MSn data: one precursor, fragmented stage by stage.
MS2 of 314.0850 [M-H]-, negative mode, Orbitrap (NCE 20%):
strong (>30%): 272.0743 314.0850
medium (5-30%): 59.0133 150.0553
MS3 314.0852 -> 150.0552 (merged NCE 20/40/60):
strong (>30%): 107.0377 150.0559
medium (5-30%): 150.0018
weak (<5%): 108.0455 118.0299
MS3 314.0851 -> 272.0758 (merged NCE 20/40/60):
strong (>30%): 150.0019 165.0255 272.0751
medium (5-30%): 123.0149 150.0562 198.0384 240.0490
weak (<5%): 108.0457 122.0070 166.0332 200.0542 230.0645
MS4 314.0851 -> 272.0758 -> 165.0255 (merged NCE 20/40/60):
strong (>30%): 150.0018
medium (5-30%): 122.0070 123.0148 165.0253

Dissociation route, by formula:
C17H16NO3S- -(C2H2O)-> C15H14NO2S- -(C7H7O)-> C8H7NOS-
1. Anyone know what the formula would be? C17H17NO3S
2. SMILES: CC(=O)Nc1ccc(Sc2ccccc2COC(C)=O)cc1
